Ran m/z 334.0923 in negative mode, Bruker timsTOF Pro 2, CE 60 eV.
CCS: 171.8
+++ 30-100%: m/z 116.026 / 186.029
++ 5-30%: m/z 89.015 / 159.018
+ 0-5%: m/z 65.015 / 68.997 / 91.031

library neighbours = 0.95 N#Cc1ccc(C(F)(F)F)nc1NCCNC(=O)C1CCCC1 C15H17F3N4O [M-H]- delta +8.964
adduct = [M-H]-
candidate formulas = C15H12F3N5O (+0.5 ppm), C12H22ClN5S2 (-2.8 ppm), C12H19ClFN5OS (+3.8 ppm), C8H23FN5O2PS2 (-5.7 ppm); 72 CHNOPSFCl formulas within 10 ppm
formula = C15H12F3N5O
precursor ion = C15H11F3N5O-
smiles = N#Cc1ccc(C(F)(F)F)nc1NCCNC(=O)c1cccnc1
